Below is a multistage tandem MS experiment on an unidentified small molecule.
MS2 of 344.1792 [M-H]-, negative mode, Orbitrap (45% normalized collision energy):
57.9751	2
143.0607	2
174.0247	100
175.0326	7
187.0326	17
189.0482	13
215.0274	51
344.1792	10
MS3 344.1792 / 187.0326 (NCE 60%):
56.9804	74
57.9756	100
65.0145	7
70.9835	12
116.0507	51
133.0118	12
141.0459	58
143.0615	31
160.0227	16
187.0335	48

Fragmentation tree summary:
C19H26N3OS-, minus C9H19NO gives C10H7N2S-
1. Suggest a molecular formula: C19H27N3OS
2. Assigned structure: CC(C)(C)CC(C)(C)NC(=O)CSc1ncc(-c2ccccc2)[nH]1
